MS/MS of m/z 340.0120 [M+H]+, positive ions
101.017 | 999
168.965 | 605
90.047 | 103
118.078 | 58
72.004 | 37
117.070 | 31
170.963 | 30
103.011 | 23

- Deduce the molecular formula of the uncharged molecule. C13H14BrN3OS
- Ring/double-bond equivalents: 8
- Compound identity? N-[2-(2-bromophenyl)propan-2-yl]-4-methyl-1,2,3-thiadiazole-5-carboxamide
- Best-matching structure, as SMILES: Cc1nnsc1C(=O)NC(C)(C)c1ccccc1Br
- Instrument: Bruker timsTOF Pro 2
- Which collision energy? 60 eV
- Collision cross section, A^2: 168.1
